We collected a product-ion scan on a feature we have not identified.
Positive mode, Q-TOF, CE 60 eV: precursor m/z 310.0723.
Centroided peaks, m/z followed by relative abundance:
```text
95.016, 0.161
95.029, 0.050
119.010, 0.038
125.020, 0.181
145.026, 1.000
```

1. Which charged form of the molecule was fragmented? [M+H]+
2. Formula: C12H14F3NO3S
3. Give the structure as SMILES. CN(CCS(C)(=O)=O)C(=O)Cc1cc(F)c(F)cc1F
